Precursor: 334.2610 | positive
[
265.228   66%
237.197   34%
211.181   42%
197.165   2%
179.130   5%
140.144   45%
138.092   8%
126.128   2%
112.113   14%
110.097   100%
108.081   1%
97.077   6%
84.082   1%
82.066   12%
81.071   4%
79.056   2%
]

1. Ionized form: [M+H]+
2. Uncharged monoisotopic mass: 333.2529
3. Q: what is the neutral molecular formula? C18H31N5O
4. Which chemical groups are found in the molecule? amide; tertiary amine
5. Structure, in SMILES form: CN(CC1CCCCC1)C(=O)CN1CCCC(n2ccnn2)CC1
6. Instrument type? Bruker timsTOF Pro 2
7. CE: 40 eV
8. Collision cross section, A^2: 187.2
